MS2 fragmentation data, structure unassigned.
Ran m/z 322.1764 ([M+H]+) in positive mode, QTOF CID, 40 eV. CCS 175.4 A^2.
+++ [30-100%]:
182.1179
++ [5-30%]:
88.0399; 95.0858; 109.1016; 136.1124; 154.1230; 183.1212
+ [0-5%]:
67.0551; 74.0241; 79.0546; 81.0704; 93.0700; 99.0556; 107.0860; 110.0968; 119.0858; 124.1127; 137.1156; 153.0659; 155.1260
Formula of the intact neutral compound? C16H23N3O4
Structure, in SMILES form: Cc1cc(NC(=O)CCN2C(C(=O)O)CC3CCCCC32)no1
